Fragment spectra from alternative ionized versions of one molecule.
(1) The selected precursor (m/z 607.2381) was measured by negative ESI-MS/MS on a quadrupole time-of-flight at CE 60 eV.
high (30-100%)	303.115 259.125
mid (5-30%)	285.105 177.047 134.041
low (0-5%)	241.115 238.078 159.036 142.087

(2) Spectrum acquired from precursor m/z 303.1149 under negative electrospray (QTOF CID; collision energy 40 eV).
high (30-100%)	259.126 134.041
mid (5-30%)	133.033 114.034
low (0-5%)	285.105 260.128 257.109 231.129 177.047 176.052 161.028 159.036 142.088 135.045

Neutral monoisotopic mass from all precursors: 304.1227 from 607.2381 as [2M-H]-, 304.1222 from 303.1149 as [M-H]-.
1. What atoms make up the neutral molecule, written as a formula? C16H17FN2O3
2. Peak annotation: from the [M-H]- precursor, 259.126 C15H16FN2O-; 177.047 C9H6FN2O-; 134.041 C8H5FN-; 133.033 C8H4FN-; 114.034 C8H4N-
3. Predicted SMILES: C1(CC(=O)O)CCN(C(=O)c2cc3c(F)cccc3[nH]2)CC1
